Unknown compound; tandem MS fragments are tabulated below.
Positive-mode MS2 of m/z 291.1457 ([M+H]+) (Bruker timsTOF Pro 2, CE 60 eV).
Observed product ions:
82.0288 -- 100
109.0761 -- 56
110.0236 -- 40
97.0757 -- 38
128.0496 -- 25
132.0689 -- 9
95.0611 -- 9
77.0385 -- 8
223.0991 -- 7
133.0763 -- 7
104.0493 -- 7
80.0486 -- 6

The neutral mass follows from [M+H]+ as 291.1457 - 1.0073 = 290.1384 Da.
Even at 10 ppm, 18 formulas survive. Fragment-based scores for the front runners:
C14H18N4O3 +1.8 ppm, 98%
C8H19N8O2P +5.4 ppm, 98%
C11H22N4O3S -9.8 ppm, 93%
Equal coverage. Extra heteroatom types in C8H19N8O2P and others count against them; C14H18N4O3 stands (+1.8 ppm, RDBE 8).
Explaining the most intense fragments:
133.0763 C8H9N2+, loss of C6H10N2O3
132.0689 C8H8N2+, loss of C6H11N2O3
110.0236 C5H4NO2+, loss of C9H15N3O
109.0761 C6H9N2+, loss of C8H10N2O3
97.0757 C5H9N2+, loss of C9H10N2O3
95.0611 C5H7N2+, loss of C9H12N2O3
82.0288 C4H4NO+, loss of C10H15N3O2
Product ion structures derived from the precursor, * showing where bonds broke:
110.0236 *C(=O)c1cc(C)no1
109.0761 *C(*)c1cnn(C)c1C
97.0757 *c1cnn(C)c1C
95.0611 *c1cnn(C)c1C
Correct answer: Cc1cc(C(=O)NC2CCOC2c2cnn(C)c2C)on1 with formula C14H18N4O3
